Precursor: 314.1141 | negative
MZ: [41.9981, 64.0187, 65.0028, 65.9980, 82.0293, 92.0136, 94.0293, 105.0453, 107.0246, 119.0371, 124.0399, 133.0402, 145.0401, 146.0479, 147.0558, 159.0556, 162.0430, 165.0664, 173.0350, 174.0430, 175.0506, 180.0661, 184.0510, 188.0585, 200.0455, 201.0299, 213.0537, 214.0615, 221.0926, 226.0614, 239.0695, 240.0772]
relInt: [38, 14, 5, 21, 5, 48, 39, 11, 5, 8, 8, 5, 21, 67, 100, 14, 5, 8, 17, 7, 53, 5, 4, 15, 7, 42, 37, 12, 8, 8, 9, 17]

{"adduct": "[M-H]-", "formula": "C16H17N3O4", "fragments": "213.0537 C11H7N3O2-, 201.0299 C10H5N2O3-, 175.0506 C9H7N2O2-, 147.0558 C8H7N2O-, 146.0479 C8H6N2O-, 94.0293 C5H4NO-, 92.0136 C5H2NO-, 41.9981 CNO-", "smiles": "Cc1nc(-c2ccco2)[nH]c(=O)c1C(=O)N1CCC2CC2(O)C1", "instrument": "Orbitrap ID-X", "collision_energy": "60% (normalized)"}
